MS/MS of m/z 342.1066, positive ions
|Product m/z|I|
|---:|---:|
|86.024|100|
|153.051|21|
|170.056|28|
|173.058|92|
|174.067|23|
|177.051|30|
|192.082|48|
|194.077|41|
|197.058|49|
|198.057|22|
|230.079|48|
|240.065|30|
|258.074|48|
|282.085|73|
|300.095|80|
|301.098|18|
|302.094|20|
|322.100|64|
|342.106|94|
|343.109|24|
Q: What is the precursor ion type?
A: [M+H]+
Q: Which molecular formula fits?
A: C15H14F3N3O3
Q: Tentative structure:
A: Cc1nc(C(=O)N2CC(O)CC2c2ccccc2C(F)(F)F)no1
Q: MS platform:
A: Bruker timsTOF Pro 2
Q: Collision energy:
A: 20 eV
Q: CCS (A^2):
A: 168.4
